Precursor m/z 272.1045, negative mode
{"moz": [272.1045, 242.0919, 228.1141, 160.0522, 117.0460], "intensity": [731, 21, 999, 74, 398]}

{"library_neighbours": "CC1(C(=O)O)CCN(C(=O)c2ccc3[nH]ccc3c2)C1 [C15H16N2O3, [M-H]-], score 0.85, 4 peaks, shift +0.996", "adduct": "[M-H]-", "candidate_formulas": "C7H21ClN5O2P (-1.3 ppm), C14H15N3O3 (+1.6 ppm), C9H16ClN7O (+4.7 ppm), C9H15F4N3O2 (+6.4 ppm), C10H21ClFNO4 (-9.3 ppm); 25 CHNOPSFCl formulas within 10 ppm", "formula": "C14H15N3O3", "fragments": "228.1141 C13H14N3O-; 160.0522 C8H6N3O-; 117.0460 C7H5N2-", "smiles": "CC1(C(=O)O)CCN(C(=O)c2ccc3nccn3c2)C1", "instrument": "Bruker timsTOF Pro 2", "collision_energy": "20 eV", "ccs": "163.7"}
